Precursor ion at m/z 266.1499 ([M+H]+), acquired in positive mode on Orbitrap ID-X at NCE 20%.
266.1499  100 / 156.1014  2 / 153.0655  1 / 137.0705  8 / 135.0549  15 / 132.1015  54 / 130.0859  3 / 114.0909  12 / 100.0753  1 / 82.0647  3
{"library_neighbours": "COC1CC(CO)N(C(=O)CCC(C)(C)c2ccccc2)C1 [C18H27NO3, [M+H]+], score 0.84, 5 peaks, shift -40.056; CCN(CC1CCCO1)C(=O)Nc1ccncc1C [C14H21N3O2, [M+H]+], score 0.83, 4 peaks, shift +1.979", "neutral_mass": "265.1426", "formula": "C13H19N3O3", "smiles": "COC1CC(CO)N(C(=O)c2cnc(C)nc2C)C1"}
